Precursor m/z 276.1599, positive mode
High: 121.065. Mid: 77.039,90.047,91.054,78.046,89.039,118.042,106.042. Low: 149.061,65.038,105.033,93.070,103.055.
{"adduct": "[M+H]+", "candidate_formulas": "C9H21N7OS (-0.7 ppm), C16H21NO3 (+1.7 ppm), C13H22FNO4 (-2.4 ppm), C11H22ClN5O (+4.9 ppm), C10H22N5O2P (+5.5 ppm); 9 CHNOPSFCl formulas within 10 ppm", "formula": "C16H21NO3", "fragments": "121.065 C8H9O+; 91.054 C7H7+; 90.047 C7H6+; 78.046 C6H6+; 77.039 C6H5+", "smiles": "COC(=O)c1ccc(CNC(=O)CC2CCCC2)cc1", "instrument": "Bruker timsTOF Pro 2", "collision_energy": "60 eV", "ccs": "175.4"}
